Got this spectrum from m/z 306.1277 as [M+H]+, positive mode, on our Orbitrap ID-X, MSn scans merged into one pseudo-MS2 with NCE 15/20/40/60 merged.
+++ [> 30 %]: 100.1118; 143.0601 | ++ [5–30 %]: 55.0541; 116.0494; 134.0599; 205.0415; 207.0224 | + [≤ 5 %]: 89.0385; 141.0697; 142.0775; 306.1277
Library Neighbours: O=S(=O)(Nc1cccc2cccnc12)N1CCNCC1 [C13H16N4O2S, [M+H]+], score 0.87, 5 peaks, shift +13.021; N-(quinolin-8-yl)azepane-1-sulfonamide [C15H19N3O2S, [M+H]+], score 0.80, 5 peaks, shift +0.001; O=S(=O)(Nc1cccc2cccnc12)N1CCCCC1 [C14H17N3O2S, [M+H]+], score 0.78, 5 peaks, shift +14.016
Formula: C15H19N3O2S
Groups: aniline nitrogen; sulfonamide; benzene ring; pyridine; piperidine
Smiles: n1cccc2cccc(NS(=O)(=O)N3CCC(C)CC3)c12
